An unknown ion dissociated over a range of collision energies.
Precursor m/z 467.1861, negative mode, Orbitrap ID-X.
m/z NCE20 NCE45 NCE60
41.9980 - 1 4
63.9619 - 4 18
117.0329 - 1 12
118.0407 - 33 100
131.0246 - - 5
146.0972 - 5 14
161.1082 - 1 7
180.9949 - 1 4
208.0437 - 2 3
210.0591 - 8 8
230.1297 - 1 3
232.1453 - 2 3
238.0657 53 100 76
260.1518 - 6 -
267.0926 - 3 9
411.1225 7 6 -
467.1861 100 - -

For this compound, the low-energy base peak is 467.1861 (C23H27N6O3S-) and the high-energy base peak is 118.0407 (C6H4N3-).
Adduct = [M-H]-
Fragments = 238.0657 C10H12N3O2S-, 146.0972 C10H12N-, 118.0407 C6H4N3-, 117.0329 C6H3N3-, 63.9619 O2S-
Formula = C23H28N6O3S
Smiles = CCC(C)n1nnc2cc(S(=O)(=O)N(C)CC(=O)NCCc3c[nH]c4ccccc34)ccc21
